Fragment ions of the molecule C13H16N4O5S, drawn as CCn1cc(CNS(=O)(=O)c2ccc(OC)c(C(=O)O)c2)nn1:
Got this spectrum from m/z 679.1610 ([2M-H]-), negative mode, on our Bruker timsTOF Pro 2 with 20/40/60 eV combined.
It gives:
- 339.0769,100 <C13H15N4O5S->
- 295.0870,73 <C12H15N4O3S->
- 235.0549,5
- 171.0161,4
- 267.0525,2
- 161.0826,2
